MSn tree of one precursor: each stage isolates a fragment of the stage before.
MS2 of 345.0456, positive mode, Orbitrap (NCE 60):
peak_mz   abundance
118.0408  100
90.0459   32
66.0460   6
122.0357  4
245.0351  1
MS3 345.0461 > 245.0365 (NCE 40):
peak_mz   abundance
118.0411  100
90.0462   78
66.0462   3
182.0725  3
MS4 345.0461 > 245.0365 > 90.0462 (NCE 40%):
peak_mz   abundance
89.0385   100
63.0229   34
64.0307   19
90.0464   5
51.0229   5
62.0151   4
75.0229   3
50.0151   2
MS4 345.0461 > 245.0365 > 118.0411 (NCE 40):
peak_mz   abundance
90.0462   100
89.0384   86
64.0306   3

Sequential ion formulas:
C17H14ClN2O2S+ -(C3H4N2S)-> C14H10ClO2+ -(C7H4ClO2)-> C7H6+
C17H14ClN2O2S+ -(C3H4N2S)-> C14H10ClO2+ -(C6H4ClO)-> C8H6O+
- Adduct: [M+H]+
- Identify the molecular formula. C17H13ClN2O2S
- Which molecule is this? 4-[(4-chlorophenoxy)methyl]-N-(1,3-thiazol-2-yl)benzamide
- Annotated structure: O=C(Nc1nccs1)c1ccc(COc2ccc(Cl)cc2)cc1
